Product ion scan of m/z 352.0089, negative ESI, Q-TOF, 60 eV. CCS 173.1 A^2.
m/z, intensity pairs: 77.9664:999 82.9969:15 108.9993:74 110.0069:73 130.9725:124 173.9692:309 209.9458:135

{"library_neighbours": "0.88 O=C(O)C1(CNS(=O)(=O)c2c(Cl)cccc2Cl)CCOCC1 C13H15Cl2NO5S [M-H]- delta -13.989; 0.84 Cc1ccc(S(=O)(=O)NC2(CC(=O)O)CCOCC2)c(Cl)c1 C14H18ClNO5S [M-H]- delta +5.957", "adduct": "[M-H]-", "formula": "C12H16ClNO5S2", "fragments": "209.9458 C5H5ClNO2S2-, 173.9692 C5H4NO2S2-, 130.9725 C5H4ClS-, 77.9664 NO2S-", "smiles": "C1(CNS(=O)(=O)c2cc(C)c(Cl)s2)(C(=O)O)CCOCC1"}
